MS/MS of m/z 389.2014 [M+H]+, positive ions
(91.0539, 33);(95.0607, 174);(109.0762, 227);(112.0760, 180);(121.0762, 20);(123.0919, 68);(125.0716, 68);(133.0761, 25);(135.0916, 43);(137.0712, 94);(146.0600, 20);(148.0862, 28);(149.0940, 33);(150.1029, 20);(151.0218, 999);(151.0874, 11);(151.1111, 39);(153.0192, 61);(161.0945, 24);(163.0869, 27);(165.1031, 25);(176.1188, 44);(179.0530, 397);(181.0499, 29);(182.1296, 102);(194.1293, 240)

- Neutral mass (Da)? 388.1933
- Formula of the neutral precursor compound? C20H28N4O2S
- Which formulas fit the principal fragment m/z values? 194.1293 C10H16N3O+, 179.0530 C10H11OS+, 151.0218 C8H7OS+
- Structure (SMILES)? CCSCc1ccccc1C(=O)NCC1OCCN(C)C1c1cnn(C)c1
- Which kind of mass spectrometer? Bruker timsTOF Pro 2
- Energy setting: 40 eV
- CCS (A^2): 191.7
